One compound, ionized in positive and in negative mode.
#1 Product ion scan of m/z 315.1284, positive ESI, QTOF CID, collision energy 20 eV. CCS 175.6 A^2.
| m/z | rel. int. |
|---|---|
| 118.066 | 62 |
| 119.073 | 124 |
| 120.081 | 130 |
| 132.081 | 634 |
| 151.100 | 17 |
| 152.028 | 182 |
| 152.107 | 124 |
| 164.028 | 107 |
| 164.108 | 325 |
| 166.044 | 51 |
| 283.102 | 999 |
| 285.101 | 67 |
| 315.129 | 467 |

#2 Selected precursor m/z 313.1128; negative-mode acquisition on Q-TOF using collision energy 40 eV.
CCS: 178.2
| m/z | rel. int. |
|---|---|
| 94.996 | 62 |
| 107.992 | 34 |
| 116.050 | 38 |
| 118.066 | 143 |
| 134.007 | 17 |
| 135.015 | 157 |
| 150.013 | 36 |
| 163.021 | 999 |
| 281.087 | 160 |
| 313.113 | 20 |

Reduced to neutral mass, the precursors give 314.1211 from 315.1284 as [M+H]+, 314.1201 from 313.1128 as [M-H]-.
Formula	C16H18N4OS
Fragments	from the [M-H]- precursor, 281.087 C15H13N4S-; 150.013 C6H4N3S-; 118.066 C8H8N-; 116.050 C8H6N-
Smiles	N(Cc1nc(-c2cccs2)n[nH]1)c1ccccc1CCOC
Name	2-(2-methoxyethyl)-N-{[3-(thiophen-2-yl)-1H-1,2,4-triazol-5-yl]methyl}aniline
